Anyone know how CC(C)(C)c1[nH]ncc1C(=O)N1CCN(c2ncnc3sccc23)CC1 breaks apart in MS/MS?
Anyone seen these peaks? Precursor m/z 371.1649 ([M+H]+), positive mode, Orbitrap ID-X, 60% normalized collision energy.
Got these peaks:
95.0240/9 "C4H3N2O+"
109.0397/2 "C5H5N2O+"
133.0761/3 "C8H9N2+"
136.0632/7 "C7H8N2O+"
151.0327/5
151.0867/100 "C8H11N2O+"
178.0436/22 "C8H8N3S+"
220.1449/9 "C12H18N3O+"
221.0860/12 "C10H13N4S+"
